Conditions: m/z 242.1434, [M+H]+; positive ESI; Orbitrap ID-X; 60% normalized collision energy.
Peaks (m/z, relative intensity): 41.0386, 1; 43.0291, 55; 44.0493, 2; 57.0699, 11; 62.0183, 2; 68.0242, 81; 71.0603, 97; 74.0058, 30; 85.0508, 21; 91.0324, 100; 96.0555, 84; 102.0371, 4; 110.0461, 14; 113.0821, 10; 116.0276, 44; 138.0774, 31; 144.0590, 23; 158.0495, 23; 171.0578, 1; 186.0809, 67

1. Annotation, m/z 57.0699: C4H9+
2. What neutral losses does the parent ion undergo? C4H8 (butene) to 186.0809
3. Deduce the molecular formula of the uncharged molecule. C10H19N5S
4. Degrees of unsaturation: 4
5. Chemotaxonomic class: Organoheterocyclic compounds > Triazines > 1,3,5-triazines
6. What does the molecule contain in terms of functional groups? thioether
7. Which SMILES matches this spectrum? CCNc1nc(NC(C)(C)C)nc(SC)n1
8. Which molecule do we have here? Terbutryn
